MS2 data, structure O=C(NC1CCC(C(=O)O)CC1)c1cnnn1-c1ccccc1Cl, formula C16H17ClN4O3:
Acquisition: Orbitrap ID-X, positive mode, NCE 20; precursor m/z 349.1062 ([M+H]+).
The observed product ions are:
<p m="81.0698" h="3"/> <C6H9+>,<p m="152.0262" h="5"/>,<p m="180.0324" h="19"/> <C8H7ClN3+>,<p m="349.1062" h="100"/> <C16H18ClN4O3+>
